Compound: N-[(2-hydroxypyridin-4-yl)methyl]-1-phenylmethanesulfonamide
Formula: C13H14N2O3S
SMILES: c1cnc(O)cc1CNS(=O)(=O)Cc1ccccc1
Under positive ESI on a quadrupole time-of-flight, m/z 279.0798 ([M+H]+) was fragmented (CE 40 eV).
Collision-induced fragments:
peaks = [
    (78.034,6),
    (80.049,3),
    (91.054,100),
    (95.037,41),
    (105.045,41),
    (123.056,77),
    (135.002,3),
    (153.011,3)
]
CCS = 158.8
